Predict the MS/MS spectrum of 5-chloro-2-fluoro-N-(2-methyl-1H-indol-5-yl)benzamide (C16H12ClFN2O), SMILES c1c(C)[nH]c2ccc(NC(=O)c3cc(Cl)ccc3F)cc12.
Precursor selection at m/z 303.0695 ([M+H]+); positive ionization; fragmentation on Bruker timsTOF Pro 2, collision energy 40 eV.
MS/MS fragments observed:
large: 156.986 [C7H3ClFO+]
medium: 128.991 [C6H3ClF+]; 130.066; 133.053; 145.077; 146.084 [C9H10N2+]; 148.076; 285.060 [C16H11ClFN2+]
CCS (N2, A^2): 169.1
